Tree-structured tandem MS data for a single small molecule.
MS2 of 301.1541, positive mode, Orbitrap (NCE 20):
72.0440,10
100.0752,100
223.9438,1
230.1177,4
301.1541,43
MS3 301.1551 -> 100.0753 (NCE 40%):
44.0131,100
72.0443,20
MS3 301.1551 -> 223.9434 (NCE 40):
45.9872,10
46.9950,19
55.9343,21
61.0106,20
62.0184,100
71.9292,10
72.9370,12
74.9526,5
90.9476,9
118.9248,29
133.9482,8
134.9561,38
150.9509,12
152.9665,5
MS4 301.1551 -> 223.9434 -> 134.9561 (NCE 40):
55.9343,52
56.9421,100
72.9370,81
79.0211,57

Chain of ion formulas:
C17H21N2O3+ -(C12H11NO2)-> C5H10NO+
Which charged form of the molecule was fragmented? [M+H]+
Anyone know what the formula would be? C17H20N2O3
Structure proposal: CCN(CC)C(=O)Oc1cc(=O)n2c3c(cccc13)CCC2
What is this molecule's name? 5-oxo-2,3-dihydro-1H,5H-pyrido[3,2,1-ij]quinolin-7-yl diethylcarbamate
